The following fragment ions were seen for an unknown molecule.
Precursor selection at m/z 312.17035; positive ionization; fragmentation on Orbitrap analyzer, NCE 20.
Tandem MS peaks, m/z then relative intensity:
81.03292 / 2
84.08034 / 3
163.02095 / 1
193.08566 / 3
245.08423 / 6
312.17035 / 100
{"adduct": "[M+H]+", "formula": "C18H21N3O2", "smiles": "O=C(C1CN(c2ccnc3ccccc23)CCO1)N1CCCC1"}
